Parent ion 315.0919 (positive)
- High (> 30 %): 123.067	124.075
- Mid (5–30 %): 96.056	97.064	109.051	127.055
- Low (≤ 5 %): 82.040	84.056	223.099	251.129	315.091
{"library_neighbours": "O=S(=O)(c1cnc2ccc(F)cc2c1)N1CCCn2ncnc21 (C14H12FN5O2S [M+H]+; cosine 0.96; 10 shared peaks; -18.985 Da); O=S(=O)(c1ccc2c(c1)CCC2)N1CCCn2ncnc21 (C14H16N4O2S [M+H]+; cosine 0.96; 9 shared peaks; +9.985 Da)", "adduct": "[M+H]+", "candidate_formulas": "C15H20ClO3P (+2.4 ppm), C9H13F3N4O5 (+2.6 ppm), C15H14N4O2S (+2.8 ppm), C20H11FN2O (-2.9 ppm); 65 CHNOPSFCl formulas within 10 ppm", "formula": "C15H14N4O2S", "smiles": "c1nc2n(n1)CCCN2S(=O)(=O)c1ccc2ccccc2c1", "instrument": "Bruker timsTOF Pro 2", "collision_energy": "40 eV", "ccs": "168.3"}
